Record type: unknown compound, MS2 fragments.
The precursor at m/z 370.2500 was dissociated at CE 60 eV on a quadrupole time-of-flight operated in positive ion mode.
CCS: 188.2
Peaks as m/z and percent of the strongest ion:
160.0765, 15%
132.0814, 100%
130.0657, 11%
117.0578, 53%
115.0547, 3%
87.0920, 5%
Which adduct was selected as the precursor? [M+H]+
Mass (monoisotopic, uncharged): 369.2416
Which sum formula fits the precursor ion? C22H32N3O2+
Any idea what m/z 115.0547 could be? C9H7+
Proposed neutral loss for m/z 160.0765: C12H22N2O
Neutral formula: C22H31N3O2
Hydrogen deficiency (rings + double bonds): 9
Substructure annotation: amide, pyridine, piperazine
Translate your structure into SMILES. O=C(CCC1CCCC1)N1CCN(C(=O)C2CCCc3cccnc32)CC1
Any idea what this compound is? 3-cyclopentyl-1-[4-(5,6,7,8-tetrahydroquinoline-8-carbonyl)piperazin-1-yl]propan-1-one
